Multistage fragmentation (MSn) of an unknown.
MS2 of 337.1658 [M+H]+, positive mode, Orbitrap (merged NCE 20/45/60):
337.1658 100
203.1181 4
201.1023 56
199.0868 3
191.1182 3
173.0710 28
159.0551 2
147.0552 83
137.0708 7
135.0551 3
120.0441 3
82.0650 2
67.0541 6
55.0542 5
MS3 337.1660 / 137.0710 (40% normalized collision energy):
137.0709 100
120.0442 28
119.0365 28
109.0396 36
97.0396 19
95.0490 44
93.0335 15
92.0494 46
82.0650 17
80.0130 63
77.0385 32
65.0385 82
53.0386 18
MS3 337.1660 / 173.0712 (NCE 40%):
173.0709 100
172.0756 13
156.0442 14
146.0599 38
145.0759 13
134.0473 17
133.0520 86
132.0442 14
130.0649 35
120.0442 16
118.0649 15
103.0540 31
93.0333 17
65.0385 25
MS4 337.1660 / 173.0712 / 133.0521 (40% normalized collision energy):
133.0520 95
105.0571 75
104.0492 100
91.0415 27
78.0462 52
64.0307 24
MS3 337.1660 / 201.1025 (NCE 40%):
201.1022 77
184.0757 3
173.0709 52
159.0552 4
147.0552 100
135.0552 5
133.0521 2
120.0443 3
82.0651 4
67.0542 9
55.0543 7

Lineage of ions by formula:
C19H21N4O2+, minus C12H12N2O gives C7H9N2O+
C19H21N4O2+, minus C9H12N2O gives C10H9N2O+, minus C2H2N gives C8H7NO+
C19H21N4O2+, minus C7H8N2O gives C12H13N2O+
Q: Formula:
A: C19H20N4O2
Q: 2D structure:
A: c12ccccc1oc(N1CCC(COc3ccc(C4CC4)nn3)C1)n2
